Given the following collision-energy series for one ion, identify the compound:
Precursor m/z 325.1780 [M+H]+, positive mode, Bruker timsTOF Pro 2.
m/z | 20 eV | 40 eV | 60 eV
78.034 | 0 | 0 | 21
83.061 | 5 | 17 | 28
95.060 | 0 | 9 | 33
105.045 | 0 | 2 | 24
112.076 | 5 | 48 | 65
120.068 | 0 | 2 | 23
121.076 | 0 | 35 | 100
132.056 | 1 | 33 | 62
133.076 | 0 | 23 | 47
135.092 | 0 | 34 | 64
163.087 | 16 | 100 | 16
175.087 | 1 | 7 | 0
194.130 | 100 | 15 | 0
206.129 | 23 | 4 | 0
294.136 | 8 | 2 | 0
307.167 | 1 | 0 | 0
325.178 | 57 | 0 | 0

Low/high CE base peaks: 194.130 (C10H16N3O+) / 121.076 (C7H9N2+).
What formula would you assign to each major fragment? 206.129 C11H16N3O+; 194.130 C10H16N3O+; 163.087 C9H11N2O+; 135.092 C8H11N2+; 133.076 C8H9N2+; 132.056 C7H6N3+; 121.076 C7H9N2+; 120.068 C7H8N2+. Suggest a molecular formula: C17H20N6O. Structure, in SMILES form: CN1C(=O)CCC(CNc2cnccc2C#N)C1c1nccn1C.
